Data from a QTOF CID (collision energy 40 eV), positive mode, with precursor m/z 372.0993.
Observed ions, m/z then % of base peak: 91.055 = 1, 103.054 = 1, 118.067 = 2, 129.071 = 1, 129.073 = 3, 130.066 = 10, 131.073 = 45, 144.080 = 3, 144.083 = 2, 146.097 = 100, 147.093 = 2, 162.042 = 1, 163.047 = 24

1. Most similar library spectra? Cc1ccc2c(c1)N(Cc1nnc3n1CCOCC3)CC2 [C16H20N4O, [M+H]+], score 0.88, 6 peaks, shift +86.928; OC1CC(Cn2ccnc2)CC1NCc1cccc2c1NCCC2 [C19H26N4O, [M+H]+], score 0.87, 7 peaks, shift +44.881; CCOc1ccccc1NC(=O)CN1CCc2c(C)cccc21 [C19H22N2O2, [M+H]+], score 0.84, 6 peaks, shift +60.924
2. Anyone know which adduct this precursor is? [M+Na]+
3. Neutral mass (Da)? 349.1096
4. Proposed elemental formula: C16H19N3O4S
5. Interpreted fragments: 163.047 C6H8N2NaO2+, 146.097 C10H12N+, 131.073 C9H9N+, 130.066 C9H8N+
6. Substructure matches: ester; aniline nitrogen; sulfonamide; benzene ring; pyrazole
7. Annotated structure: CCOC(=O)c1cn[nH]c1S(=O)(=O)N1CCCc2cc(C)ccc21
